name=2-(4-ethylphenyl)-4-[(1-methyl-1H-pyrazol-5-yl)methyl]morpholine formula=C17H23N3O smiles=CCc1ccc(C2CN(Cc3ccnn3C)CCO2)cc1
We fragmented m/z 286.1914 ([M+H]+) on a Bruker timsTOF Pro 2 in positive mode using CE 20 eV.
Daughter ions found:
+++ over 30%: [95.061; 286.192]
++ 5 to 30%: [213.139; 225.139]
+ up to 5%: [190.123; 191.130; 204.139]
Ion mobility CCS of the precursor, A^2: 176.0
